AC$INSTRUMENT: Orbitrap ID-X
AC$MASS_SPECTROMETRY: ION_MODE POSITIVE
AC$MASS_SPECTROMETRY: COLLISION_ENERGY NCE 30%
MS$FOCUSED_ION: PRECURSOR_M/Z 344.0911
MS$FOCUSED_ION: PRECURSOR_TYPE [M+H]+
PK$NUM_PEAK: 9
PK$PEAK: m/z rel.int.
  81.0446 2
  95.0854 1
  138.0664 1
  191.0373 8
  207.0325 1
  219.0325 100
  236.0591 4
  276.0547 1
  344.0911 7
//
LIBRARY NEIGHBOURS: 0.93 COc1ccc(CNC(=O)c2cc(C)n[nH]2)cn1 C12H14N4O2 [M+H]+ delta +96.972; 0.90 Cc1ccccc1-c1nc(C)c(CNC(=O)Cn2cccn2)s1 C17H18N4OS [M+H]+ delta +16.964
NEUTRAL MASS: 343.0836
CANDIDATE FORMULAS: C16H14ClN5O2 (+0.6 ppm), C13H15ClFN5O3 (-2.7 ppm), C10H18FN3O7S (-3.3 ppm); 43 CHNOPSFCl formulas within 5 ppm
FORMULA: C16H14ClN5O2
FRAGMENTS: 236.0591 C11H11ClN3O+, 219.0325 C11H8ClN2O+, 191.0373 C10H8ClN2+
RDBE: 12
SMILES: O=C(Cn1cccn1)N1CCc2nc3ccc(Cl)cn3c(=O)c2C1
